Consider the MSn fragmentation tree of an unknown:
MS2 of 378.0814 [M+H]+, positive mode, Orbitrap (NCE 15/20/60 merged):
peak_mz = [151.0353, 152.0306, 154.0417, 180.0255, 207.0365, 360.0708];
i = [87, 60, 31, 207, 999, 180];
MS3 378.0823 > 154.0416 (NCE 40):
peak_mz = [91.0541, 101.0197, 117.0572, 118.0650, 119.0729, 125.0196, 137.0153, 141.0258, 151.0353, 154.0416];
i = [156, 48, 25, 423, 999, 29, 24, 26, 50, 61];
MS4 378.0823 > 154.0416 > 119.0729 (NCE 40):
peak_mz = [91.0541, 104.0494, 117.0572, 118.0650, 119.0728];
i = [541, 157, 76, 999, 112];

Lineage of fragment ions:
C18H15ClF2N3O2+ -(C10H6F2N2O2)-> C8H9ClN+ -(Cl)-> C8H9N+
Formula: C18H14ClF2N3O2
Smiles: O=C(NCC(O)c1cccc(Cl)c1)c1cn[nH]c1-c1c(F)cccc1F
